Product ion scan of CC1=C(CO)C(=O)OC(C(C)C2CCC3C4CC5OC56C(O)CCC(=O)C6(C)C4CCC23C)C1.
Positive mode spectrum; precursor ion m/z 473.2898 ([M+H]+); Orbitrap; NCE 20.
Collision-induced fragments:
67.0538 179 "C5H7+"
95.0487 407 "C6H7O+"
147.1164 42 "C11H15+"
175.1107 62
255.1741 122 "C18H23O+"
265.1586 169 "C19H21O+"
267.1739 45 "C19H23O+"
283.1693 630 "C19H23O2+"
285.1859 66 "C19H25O2+"
289.1945 41 "C22H25+"
297.2224 39 "C21H29O+"
301.1799 999 "C19H25O3+"
307.2056 51 "C22H27O+"
325.2158 99 "C22H29O2+"
343.2269 41 "C22H31O3+"
391.2637 31 "C27H35O2+"
401.2478 46 "C28H33O2+"
419.2577 46 "C28H35O3+"
437.2697 74 "C28H37O4+"
473.2896 185 "C28H41O6+"
